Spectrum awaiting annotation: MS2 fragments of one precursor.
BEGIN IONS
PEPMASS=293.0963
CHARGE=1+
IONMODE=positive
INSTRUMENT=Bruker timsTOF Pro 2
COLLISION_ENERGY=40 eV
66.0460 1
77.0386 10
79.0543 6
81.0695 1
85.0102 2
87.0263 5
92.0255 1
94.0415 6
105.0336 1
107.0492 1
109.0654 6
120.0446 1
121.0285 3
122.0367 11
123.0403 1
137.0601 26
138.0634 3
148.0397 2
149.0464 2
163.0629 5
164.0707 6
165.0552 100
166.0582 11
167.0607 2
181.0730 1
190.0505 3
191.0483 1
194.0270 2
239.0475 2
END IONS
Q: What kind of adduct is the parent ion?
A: [M+H]+
Q: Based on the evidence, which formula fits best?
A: C14H16N2O3S
Q: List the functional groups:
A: methoxy; thioether; benzene ring
Q: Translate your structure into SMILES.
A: C=CCCSc1nnc(-c2ccc(OC)c(OC)c2)o1
